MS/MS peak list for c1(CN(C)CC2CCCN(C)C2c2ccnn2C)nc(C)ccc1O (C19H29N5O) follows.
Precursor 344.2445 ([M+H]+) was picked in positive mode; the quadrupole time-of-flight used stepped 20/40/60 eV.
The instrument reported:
strong (>30%): 122.061 165.103
medium (5-30%): 94.066 180.150 192.150 223.192 344.245
weak (<5%): 81.035 95.050 149.108
